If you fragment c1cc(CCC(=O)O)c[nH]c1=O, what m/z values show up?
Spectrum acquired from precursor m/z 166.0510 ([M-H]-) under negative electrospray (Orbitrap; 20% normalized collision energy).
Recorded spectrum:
# big peaks [>30%]
94.0295; 122.0609
# mid-size peaks [5-30%]
120.0452; 166.0508
# small peaks [<5%]
148.0401
